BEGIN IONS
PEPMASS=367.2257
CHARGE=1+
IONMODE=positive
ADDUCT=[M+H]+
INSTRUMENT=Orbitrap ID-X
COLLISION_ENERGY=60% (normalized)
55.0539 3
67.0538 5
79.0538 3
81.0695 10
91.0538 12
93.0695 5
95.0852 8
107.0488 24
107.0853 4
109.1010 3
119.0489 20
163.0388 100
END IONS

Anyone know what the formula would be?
C24H30O3
NP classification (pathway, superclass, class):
Shikimates and Phenylpropanoids; Coumarins; Simple coumarins
What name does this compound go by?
Umbelliprenin
What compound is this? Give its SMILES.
CC(C)=CCCC(C)=CCCC(C)=CCOc1ccc2ccc(=O)oc2c1
